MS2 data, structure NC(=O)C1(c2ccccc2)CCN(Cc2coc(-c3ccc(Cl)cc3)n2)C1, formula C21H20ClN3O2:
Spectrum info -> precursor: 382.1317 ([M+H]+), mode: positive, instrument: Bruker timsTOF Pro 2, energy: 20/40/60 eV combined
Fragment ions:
+++ (30-100%): 382.133 [C21H21ClN3O2+] 137.016. ++ (5-30%): 337.111 [C20H18ClN2O+] 192.022 [C10H7ClNO+] 164.027 [C9H7ClN+] 145.089 [C10H11N+] 102.047 [C8H6+] 101.039 [C8H5+]. + (0-5%): 144.081 [C10H10N+].
